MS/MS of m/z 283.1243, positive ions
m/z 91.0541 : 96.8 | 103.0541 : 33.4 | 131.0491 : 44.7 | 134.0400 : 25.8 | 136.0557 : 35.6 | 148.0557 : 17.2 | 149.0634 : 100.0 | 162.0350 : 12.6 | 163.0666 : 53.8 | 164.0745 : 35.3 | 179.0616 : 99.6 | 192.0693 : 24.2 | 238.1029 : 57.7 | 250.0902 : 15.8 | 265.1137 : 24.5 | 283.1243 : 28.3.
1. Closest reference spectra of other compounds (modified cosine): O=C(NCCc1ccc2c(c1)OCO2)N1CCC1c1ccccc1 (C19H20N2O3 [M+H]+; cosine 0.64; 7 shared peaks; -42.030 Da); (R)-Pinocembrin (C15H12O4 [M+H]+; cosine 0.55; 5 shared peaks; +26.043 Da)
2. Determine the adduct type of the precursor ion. [M+H]+
3. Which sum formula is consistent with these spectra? C17H15FN2O
4. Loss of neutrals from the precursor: CH3NO (formamide (or NH3 + CO)) to 238.1029
5. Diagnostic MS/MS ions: 91.0541 = benzyl/tropylium
6. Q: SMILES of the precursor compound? CC1=NC(Cc2ccccc2)C(=O)Nc2ccc(F)cc21
7. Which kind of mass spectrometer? Orbitrap ID-X
8. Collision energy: NCE 45%
